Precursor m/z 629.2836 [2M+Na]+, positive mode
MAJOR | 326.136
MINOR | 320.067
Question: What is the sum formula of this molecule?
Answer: C17H21NO4
Question: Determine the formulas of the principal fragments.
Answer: 326.136 C17H21NNaO4+
Question: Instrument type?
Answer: Bruker timsTOF Pro 2
Question: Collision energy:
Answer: 40 eV
Question: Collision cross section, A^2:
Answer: 236.3
